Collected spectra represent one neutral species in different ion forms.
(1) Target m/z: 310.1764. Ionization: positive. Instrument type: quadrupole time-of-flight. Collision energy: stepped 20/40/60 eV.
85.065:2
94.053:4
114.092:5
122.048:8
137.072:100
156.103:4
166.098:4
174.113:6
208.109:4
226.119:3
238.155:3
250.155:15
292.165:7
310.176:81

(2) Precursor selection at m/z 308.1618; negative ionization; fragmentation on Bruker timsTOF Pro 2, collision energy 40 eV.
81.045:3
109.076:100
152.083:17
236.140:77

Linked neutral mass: 309.1691 from 310.1764 as [M+H]+; 309.1691 from 308.1618 as [M-H]-
Formula	C15H23N3O4
Fragments	from the [M-H]- precursor, 236.140 C12H18N3O2-; 152.083 C7H10N3O-; 109.076 C6H9N2-
Smiles	CC(C)c1cc(C(=O)N(CCC(=O)O)CC2CCCO2)n[nH]1
